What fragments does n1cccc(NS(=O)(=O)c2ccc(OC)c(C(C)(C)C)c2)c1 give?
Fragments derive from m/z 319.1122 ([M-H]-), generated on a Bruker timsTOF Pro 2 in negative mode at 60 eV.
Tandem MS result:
91.0301 84
92.0378 47
93.0464 100
148.0532 16
207.0927 30
223.0886 86
225.1024 19
239.1180 24
